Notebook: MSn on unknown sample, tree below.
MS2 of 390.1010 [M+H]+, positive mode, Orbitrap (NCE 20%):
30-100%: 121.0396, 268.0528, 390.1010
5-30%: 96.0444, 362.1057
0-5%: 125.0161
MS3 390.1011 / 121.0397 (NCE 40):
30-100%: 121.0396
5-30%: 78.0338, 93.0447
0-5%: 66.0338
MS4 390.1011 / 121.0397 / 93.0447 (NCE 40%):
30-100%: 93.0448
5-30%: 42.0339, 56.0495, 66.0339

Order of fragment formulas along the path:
C22H17ClN3O2+, minus C16H12ClNO gives C6H5N2O+, minus CO gives C5H5N2+
1. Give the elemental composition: C22H16ClN3O2
2. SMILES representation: O=C(Nc1ccncc1)C(=O)c1cn(Cc2ccc(Cl)cc2)c2ccccc12
3. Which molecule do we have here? Indibulin
